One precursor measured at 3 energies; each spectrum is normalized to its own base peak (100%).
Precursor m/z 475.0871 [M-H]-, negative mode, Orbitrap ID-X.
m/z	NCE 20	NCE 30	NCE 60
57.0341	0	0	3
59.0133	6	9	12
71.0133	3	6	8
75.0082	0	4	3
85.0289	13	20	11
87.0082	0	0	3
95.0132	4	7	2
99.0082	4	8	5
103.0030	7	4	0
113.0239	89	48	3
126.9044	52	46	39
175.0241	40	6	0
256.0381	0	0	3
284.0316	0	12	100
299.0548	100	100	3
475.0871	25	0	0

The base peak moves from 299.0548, C16H11O6-, at the lowest energy to 284.0316, C15H8O6-, at the highest.
For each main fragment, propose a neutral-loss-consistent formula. 299.0548 C16H11O6-, 284.0316 C15H8O6-, 175.0241 C6H7O6-, 113.0239 C5H5O3-, 85.0289 C4H5O2-, 59.0133 C2H3O2-. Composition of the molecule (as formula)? C22H20O12. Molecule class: Phenylpropanoids and polyketides > Flavonoids > Flavonoid glycosides. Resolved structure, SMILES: COc1ccc(-c2cc(=O)c3c(O)cc(OC4OC(C(=O)O)C(O)C(O)C4O)cc3o2)cc1O. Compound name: DiosMetin 7-O-beta-D-Glucuronide.
